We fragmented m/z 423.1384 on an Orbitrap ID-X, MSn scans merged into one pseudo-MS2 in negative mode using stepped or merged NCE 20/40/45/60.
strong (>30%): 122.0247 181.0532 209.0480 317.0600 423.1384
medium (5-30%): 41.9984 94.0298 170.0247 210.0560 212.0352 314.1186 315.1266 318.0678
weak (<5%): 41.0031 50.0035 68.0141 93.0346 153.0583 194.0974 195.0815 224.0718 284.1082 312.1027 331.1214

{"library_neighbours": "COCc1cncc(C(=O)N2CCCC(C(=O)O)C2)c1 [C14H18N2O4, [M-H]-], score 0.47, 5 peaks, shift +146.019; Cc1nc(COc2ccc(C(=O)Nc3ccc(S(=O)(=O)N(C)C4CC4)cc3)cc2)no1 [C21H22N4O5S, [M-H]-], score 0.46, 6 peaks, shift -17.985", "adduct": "[M-H]-", "neutral_mass": "424.1457", "formula": "C23H24N2O4S", "fragments": "318.0678 C15H14N2O4S-; 317.0600 C15H13N2O4S-; 315.1266 C21H17NO2-; 314.1186 C21H16NO2-; 210.0560 C13H8NO2-; 209.0480 C13H7NO2-; 194.0974 C14H12N-; 41.9984 CNO-", "smiles": "CN(C)S(=O)(=O)c1ccc(NC(=O)c2ccc(OCCc3ccccc3)cc2)cc1"}
